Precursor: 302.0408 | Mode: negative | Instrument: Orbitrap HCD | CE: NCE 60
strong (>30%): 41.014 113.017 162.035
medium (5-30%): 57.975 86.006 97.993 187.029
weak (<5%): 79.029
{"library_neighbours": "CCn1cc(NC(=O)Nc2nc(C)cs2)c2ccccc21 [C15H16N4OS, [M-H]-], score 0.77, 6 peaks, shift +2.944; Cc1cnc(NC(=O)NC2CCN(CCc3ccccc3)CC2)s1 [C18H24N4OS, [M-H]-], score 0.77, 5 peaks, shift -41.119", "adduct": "[M-H]-", "candidate_formulas": "C14H7F6N (-0.6 ppm), C15H14NO2PS (-0.7 ppm), C14H10FN3O2S (+1.0 ppm), C13H9N3O6 (-3.5 ppm), C17H9N3OS (+4.8 ppm); 26 CHNOPSFCl formulas within 5 ppm", "formula": "C14H10FN3O2S", "smiles": "[nH]1cc(C(=O)Nc2ncc(C)s2)c(=O)c2cccc(F)c12"}
